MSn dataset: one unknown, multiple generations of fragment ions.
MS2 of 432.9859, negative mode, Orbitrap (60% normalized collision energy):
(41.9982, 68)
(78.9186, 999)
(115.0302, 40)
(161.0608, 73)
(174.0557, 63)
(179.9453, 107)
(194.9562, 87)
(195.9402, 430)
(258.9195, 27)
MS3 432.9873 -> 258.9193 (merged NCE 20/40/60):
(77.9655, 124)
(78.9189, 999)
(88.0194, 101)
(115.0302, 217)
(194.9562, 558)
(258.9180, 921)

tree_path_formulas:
C18H14BrN2O4S- -(C11H10O2)-> C7H4BrN2O2S-
Question: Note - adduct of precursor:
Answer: [M-H]-
Question: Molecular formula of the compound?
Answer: C18H15BrN2O4S
Question: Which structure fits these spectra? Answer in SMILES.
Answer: COc1cccc(C2(C(=O)NS(=O)(=O)c3cc(Br)cc(C#N)c3)CC2)c1
